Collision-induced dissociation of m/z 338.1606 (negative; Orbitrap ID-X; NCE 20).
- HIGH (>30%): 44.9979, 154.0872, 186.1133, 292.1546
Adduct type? [M+HCOO]-. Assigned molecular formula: C16H23NO4. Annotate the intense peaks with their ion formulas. 292.1546 C16H22NO4-; 186.1133 C9H16NO3-; 154.0872 C8H12NO2-; 44.9979 CHO2-. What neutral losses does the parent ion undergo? CH2O2 (formic acid from the adduct) to 292.1546. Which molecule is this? Defensamide. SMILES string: CCCCCC(=O)NC(Cc1ccc(O)cc1)C(=O)OC.
